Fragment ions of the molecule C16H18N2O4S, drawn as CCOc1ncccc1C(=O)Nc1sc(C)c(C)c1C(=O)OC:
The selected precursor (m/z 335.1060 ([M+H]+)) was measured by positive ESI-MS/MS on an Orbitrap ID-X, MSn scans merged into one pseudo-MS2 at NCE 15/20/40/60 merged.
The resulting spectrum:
strong (>30%): 122.0235 140.0340 150.0548 154.0319 275.0485 303.0798
medium (5-30%): 112.0391 168.0655
